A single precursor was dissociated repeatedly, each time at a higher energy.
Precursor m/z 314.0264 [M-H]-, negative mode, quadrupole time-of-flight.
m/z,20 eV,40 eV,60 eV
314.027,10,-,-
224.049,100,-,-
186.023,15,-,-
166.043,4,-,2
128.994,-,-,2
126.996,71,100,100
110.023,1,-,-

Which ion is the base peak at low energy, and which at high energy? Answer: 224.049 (C11H11ClNO2-) and 126.996 (C6H4ClO-), respectively.
{"fragments": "224.049 C11H11ClNO2-, 186.023 C7H8NO3S-, 126.996 C6H4ClO-", "formula": "C13H14ClNO4S", "smiles": "C(Oc1ccccc1Cl)C(=O)NC1(C(=O)O)CCSC1"}
